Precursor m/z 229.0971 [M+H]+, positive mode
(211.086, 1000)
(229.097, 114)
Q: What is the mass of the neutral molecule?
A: 228.0899
Q: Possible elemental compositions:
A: C13H12N2O2 (-0.2 ppm), C5H14ClFN6O (-1.5 ppm), C10H16ClF3 (+2.5 ppm), C6H12N8S (-3.2 ppm); 7 CHNOPSFCl formulas within 5 ppm
Q: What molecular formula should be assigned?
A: C13H12N2O2
Q: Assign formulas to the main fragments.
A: 211.086 C13H11N2O+
Q: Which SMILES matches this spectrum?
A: O=C(O)c1ccccc1-n1ccc(C2CC2)n1
Q: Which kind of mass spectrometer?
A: Orbitrap ID-X
Q: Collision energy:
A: 20% (normalized)
